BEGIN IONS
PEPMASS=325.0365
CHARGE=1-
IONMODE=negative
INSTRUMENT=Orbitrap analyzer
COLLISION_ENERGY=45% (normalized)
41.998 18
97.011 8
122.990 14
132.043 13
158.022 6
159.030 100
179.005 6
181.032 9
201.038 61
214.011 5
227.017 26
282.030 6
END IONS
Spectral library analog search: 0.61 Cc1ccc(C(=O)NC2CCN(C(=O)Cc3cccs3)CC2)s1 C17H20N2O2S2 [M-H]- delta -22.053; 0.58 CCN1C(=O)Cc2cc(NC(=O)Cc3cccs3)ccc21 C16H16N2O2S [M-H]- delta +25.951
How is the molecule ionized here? [M-H]-
Elemental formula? C13H9F3N4OS
Diagnostic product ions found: 41.998 = cyanate
Give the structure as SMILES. O=C(Cc1cccs1)Nc1cnc2cc(C(F)(F)F)nn2c1
